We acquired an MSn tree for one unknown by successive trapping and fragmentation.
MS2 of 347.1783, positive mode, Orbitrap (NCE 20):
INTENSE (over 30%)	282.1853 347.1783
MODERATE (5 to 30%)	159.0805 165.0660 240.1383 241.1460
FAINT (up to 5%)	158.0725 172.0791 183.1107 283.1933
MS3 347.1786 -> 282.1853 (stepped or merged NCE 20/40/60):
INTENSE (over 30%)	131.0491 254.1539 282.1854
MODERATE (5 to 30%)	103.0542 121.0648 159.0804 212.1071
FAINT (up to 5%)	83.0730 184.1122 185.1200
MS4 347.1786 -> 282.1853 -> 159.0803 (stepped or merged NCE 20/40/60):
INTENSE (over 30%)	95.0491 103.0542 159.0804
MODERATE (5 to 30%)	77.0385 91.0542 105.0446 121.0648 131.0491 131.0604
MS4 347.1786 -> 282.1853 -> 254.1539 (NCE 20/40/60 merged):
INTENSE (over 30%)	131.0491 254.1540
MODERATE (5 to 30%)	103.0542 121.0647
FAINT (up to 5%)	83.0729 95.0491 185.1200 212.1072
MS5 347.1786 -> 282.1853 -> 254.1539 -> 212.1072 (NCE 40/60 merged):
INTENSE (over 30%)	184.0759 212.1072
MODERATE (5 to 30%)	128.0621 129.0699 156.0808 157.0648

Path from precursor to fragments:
C19H27N2O2S+ -(H3NOS)-> C19H24NO+ -(C8H13N)-> C11H11O+
C19H27N2O2S+ -(H3NOS)-> C19H24NO+ -(C2H4)-> C17H20NO+ -(C3H6)-> C14H14NO+
{"adduct": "[M+H]+", "formula": "C19H26N2O2S", "smiles": "N=S1(=O)CCCC2(CCCN2C(=O)c2cccc(C3CCC3)c2)C1"}
